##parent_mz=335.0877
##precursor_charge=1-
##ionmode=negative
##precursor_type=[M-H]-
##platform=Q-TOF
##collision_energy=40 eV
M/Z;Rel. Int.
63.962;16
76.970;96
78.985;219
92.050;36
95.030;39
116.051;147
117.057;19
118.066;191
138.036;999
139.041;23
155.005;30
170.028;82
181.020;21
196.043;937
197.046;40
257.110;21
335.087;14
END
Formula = C16H17FN2O3S
Smiles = CC(NC(=O)c1cccc(F)c1)c1ccccc1NS(C)(=O)=O
Name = 3-fluoro-N-[1-(2-methanesulfonamidophenyl)ethyl]benzamide
